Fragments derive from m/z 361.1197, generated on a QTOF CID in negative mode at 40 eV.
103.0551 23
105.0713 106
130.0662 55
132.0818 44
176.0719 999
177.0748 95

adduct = [M-H]-
candidate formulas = C21H18N2O4 (+0.9 ppm), C19H23O5P (-3.7 ppm), C20H21F2O2P (+6.2 ppm), C14H23FN4O2S2 (+6.4 ppm), C24H20ClF (+8.9 ppm); 109 CHNOPSFCl formulas within 10 ppm
formula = C21H18N2O4
fragments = 176.0719 C10H10NO2-; 132.0818 C9H10N-; 130.0662 C9H8N-; 105.0713 C8H9-
smiles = c12ccccc1CC(C(=O)O)N(C(=O)Cc1coc(-c3ccccc3)n1)C2
